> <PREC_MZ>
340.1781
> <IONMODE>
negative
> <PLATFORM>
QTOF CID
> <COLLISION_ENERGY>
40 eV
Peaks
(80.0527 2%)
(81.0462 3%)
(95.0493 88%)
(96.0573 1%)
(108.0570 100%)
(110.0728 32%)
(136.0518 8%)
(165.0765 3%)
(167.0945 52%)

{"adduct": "[M-H]-", "neutral_mass": "341.1852", "formula": "C18H23N5O2", "smiles": "CNC(=O)Cn1nc(NC(=O)NC2CCCc3ccccc32)cc1C"}
